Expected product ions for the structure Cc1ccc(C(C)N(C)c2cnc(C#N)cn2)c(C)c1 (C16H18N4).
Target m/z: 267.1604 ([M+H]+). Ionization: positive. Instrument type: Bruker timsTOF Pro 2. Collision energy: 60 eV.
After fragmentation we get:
{"Mz": [77.039, 79.055, 91.055, 93.070, 94.041, 103.055, 105.071, 106.041, 107.048, 107.086, 115.055, 117.071, 118.078, 131.086, 133.102, 135.067], "h": [27.7, 19.6, 100.0, 6.2, 37.0, 25.4, 95.6, 12.3, 10.4, 6.1, 77.5, 85.5, 40.7, 37.2, 38.5, 6.1]}
